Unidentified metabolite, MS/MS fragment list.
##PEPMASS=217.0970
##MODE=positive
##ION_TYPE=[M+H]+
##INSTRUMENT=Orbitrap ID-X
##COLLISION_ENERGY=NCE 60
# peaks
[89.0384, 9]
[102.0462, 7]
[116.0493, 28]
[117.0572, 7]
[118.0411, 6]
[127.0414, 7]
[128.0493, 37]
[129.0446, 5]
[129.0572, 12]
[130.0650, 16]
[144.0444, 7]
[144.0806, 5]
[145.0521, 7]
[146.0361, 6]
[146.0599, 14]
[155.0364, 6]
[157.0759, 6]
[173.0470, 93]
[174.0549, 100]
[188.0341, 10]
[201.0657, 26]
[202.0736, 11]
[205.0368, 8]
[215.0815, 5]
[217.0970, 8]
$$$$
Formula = C12H12N2O2
Smiles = CN(C)c1cc(C(=O)O)c2ccccc2n1
